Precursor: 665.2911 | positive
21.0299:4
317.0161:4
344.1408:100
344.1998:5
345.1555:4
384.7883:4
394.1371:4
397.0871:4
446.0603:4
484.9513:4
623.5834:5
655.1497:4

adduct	[2M+Na]+
neutral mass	321.1511
formula	C16H23N3O2S
instrument	Bruker timsTOF Pro 2
collision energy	40 eV
ccs	240.2
